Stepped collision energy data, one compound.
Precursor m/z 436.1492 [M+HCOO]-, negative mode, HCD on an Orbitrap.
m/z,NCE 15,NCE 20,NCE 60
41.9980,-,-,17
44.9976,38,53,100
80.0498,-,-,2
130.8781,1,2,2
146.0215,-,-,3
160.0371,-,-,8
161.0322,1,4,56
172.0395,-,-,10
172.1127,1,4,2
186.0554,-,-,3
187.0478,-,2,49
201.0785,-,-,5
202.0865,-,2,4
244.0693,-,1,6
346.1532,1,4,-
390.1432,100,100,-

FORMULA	C20H20F3N3O2
NAME	4-(2-Phenylbutanoyl)-1-[2-(trifluoromethyl)pyridin-4-yl]piperazin-2-one
SMILES	CCC(C(=O)N1CCN(c2ccnc(C(F)(F)F)c2)C(=O)C1)c1ccccc1
